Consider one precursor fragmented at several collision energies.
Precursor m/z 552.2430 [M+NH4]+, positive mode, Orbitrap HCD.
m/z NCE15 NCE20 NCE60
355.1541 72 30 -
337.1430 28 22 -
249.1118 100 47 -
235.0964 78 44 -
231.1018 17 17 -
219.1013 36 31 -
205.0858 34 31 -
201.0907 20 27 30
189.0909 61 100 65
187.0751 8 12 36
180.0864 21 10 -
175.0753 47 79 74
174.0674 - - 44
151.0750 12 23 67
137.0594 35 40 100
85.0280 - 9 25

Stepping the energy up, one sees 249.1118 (C14H17O4+) lose its lead to 137.0594 (C8H9O2+).
Q: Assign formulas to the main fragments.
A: 355.1541 C21H23O5+, 337.1430 C21H21O4+, 249.1118 C14H17O4+, 235.0964 C13H15O4+, 231.1018 C14H15O3+, 219.1013 C13H15O3+, 205.0858 C12H13O3+, 201.0907 C13H13O2+
Q: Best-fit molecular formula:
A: C27H34O11
Q: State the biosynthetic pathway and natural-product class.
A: Shikimates and Phenylpropanoids / Lignans / Furofuranoid lignans
Q: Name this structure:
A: Phillyrin
Q: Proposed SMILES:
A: COc1ccc(C2OCC3C(c4ccc(OC5OC(CO)C(O)C(O)C5O)c(OC)c4)OCC23)cc1OC
